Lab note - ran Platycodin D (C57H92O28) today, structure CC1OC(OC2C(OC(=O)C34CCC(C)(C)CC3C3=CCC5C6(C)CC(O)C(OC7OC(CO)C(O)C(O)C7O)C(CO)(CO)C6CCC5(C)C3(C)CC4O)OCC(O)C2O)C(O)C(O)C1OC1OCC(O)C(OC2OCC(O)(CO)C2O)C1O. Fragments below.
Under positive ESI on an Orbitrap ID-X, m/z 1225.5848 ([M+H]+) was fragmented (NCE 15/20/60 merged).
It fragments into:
>30%	119.0852 / 145.1009 / 279.1075 [C11H19O8+] / 485.3260 / 503.3364 / 521.3467 / 667.4056 [C36H59O11+]
5-30%	85.0280 [C4H5O2+] / 95.0852 / 105.0695 / 187.1479 / 653.3884 [C35H57O11+]
